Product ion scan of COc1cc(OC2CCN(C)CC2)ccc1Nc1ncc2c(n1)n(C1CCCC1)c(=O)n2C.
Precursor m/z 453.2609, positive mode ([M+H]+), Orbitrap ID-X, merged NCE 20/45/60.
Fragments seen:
m/z 44.049 36, 55.054 91, 70.065 205, 96.081 26, 98.096 1000, 99.104 36, 256.083 111, 288.110 66, 324.146 37, 453.261 283.
